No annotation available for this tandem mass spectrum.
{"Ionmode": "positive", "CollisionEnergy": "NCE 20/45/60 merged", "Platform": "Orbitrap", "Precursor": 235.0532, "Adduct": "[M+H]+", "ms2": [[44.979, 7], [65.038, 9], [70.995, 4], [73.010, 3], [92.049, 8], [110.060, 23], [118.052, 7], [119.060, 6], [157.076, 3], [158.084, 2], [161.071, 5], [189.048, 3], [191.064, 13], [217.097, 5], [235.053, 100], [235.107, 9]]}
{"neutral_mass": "234.0463", "precursor_ion": "C11H11N2O2S+", "neutral_losses": "CO2 (carbon dioxide) to 191.064", "formula": "C11H10N2O2S", "rdbe": "8", "groups": "carboxylic acid; pyridine; thiazole", "smiles": "Cc1nc(Cc2ccccn2)sc1C(=O)O"}
